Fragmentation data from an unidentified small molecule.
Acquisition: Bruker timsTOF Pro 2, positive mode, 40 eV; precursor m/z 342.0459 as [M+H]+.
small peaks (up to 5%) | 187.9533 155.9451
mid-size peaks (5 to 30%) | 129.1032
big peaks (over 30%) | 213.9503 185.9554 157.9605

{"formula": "C13H16BrN3O3", "smiles": "O=C(Cn1cc(Br)ccc1=O)N1CCOC2CNCC21"}
